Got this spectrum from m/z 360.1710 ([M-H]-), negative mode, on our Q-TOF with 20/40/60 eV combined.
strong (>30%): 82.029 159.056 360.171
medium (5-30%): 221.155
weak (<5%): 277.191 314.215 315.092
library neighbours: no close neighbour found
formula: C22H23N3O2
precursor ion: C22H22N3O2-
smiles: Cc1onc(-c2cccnc2)c1C(=O)NCC1(Cc2ccccc2)CCC1
name: N-[(1-benzylcyclobutyl)methyl]-5-methyl-3-(pyridin-3-yl)-1,2-oxazole-4-carboxamide
